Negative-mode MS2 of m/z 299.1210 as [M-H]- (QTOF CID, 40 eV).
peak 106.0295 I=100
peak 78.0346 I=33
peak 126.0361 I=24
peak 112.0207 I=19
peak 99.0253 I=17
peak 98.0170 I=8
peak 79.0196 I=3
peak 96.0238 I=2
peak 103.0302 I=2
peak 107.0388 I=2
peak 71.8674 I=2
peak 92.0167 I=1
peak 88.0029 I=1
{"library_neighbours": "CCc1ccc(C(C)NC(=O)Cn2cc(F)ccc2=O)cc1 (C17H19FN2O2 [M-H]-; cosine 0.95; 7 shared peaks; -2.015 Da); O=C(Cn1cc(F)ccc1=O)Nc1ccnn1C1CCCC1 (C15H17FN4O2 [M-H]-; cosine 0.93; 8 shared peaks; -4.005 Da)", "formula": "C17H17FN2O2", "smiles": "O=C(Cn1cc(F)ccc1=O)NC(c1ccccc1)C1CC1"}
